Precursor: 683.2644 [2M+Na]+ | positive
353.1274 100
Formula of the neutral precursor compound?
C18H19FN2O3
Which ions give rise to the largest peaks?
353.1274 C18H19FN2NaO3+
Which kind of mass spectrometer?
Bruker timsTOF Pro 2
Energy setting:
20 eV
Collision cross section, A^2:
273.5
